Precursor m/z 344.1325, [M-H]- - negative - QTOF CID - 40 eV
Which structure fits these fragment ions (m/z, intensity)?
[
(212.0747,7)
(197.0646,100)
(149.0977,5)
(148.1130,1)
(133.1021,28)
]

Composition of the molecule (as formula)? C19H23NO3S. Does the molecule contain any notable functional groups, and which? alcohol, sulfonamide, benzene ring. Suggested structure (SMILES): CC(C)(C)c1ccc(S(=O)(=O)NC2c3ccccc3CC2O)cc1.
